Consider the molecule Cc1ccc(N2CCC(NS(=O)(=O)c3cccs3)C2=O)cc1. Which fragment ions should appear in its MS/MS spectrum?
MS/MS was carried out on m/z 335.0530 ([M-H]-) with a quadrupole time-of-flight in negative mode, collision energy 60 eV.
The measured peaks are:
ABUNDANT, above 30% of base peak: 82.997 [C4H3S-]. LESS ABUNDANT, 5-30%: 96.004 96.999 97.012 106.067 [C7H8N-] 146.958 [C4H3O2S2-] 187.985 [C6H6NO2S2-]. LOW ABUNDANCE, below 5%: 77.966 [NO2S-].
